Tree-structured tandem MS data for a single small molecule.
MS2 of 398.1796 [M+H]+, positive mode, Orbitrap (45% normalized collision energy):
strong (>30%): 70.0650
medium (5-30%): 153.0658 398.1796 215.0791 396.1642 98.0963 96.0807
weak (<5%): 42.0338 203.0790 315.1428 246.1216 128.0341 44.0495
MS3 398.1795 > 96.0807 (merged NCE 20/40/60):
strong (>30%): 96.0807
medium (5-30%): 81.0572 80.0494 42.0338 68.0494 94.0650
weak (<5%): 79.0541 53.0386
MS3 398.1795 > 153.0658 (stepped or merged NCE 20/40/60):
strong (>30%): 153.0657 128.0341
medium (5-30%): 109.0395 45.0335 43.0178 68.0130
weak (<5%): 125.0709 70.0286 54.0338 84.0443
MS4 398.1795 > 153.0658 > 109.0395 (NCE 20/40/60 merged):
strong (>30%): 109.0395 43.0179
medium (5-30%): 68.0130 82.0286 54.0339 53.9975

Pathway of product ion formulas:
C18H23F3N5O2+ -(C12H13F3N4O2)-> C6H10N+
C18H23F3N5O2+ -(C11H14F3N3)-> C7H9N2O2+ -(C2H4O)-> C5H5N2O+
{"formula": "C18H22F3N5O2", "smiles": "Cc1cnc(C(=O)N2CCn3c(C(F)(F)F)nc(C4CCN(C)CC4)c3C2)o1"}
